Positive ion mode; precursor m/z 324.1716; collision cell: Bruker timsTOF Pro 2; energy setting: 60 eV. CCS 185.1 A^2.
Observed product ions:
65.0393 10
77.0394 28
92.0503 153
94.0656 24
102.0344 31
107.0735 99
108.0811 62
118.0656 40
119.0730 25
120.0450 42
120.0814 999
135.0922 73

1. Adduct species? [M+H]+
2. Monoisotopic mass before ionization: 323.1634
3. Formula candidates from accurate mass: C16H22FN3O3 (-0.6 ppm), C19H21N3O2 (+2.9 ppm), C11H26ClN7S (-4.9 ppm), C14H27FNO4P (-5.7 ppm), C14H19F2N7 (-8.3 ppm); 28 CHNOPSFCl formulas within 10 ppm
4. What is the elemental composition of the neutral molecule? C19H21N3O2
5. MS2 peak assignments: 135.0922 C8H11N2+; 120.0814 C8H10N+; 108.0811 C7H10N+; 107.0735 C7H9N+; 92.0503 C6H6N+
6. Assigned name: 2-(4-cyanophenoxy)-2-methyl-N-[2-(6-methylpyridin-2-yl)ethyl]propanamide
7. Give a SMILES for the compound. Cc1cccc(CCNC(=O)C(C)(C)Oc2ccc(C#N)cc2)n1
